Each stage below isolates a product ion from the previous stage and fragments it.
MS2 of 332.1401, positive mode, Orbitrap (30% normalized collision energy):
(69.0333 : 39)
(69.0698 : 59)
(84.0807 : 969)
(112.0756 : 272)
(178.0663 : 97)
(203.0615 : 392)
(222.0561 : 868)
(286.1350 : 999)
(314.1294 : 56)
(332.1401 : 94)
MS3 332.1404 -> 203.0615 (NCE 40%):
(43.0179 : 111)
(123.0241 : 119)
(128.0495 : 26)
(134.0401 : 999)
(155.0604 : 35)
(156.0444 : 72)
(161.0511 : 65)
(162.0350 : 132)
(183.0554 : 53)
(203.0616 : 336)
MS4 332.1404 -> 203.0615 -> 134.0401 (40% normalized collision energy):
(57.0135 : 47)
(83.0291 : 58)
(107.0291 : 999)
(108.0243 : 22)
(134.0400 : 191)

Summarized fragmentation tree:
C17H19FN3O3+ -(C6H11NO2)-> C11H8FN2O+ -(C3H3NO)-> C8H5FN+
Adduct	[M+H]+
Formula	C17H18FN3O3
Smiles	Cc1oc(-c2ccccc2F)nc1C(=O)NC1C(=O)NCCC1C
